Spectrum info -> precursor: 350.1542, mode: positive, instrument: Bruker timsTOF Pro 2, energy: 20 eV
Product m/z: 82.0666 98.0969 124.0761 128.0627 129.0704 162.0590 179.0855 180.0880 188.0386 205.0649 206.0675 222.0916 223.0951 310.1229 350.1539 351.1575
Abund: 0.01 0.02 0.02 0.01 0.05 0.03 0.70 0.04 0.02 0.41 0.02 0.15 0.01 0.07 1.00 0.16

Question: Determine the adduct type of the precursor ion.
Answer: [M+H]+
Question: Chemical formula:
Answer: C17H23N3O3S
Question: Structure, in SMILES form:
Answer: c1cccc(C(CC#C)NC(=O)N2CCC(CS(N)(=O)=O)CC2)c1
